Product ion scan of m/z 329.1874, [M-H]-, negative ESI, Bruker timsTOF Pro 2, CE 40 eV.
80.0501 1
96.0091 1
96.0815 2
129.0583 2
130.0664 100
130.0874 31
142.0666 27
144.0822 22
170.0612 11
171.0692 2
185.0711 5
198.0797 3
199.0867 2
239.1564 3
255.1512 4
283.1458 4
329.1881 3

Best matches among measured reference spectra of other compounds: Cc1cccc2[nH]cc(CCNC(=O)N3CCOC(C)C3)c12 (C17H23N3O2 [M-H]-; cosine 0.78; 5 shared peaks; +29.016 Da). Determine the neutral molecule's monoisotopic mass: 330.1943. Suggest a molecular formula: C19H26N2O3. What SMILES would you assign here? CCOC(=O)C(NC(=O)Cc1c[nH]c2cccc(C)c12)C(C)(C)C.
